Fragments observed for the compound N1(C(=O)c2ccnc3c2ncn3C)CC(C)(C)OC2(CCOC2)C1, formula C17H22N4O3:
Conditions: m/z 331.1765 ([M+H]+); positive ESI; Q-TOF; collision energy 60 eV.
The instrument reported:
78.0346 3
91.0297 8
105.0458 11
117.0330 2
132.0564 100
150.0672 7
160.0520 14
CCS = 177.6
